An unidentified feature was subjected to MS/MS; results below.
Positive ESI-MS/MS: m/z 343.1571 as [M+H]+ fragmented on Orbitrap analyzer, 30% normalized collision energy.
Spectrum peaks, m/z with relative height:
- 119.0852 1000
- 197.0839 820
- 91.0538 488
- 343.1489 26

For [M+H]+ the neutral molecule weighs 343.1571 - 1.0073 = 342.1498.
formula_candidates=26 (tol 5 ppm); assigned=C20H23ClN2O; error=-0.2 ppm; rdbe=10
Annotated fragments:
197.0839 C10H14ClN2+, loss of C10H10O
119.0852 C9H11+, loss of C11H13ClN2O
91.0538 C7H7+, loss of C13H17ClN2O; benzyl/tropylium
Formula C20H23ClN2O - structure CCC(C(=O)N1CCN(c2cccc(Cl)c2)CC1)c1ccccc1.
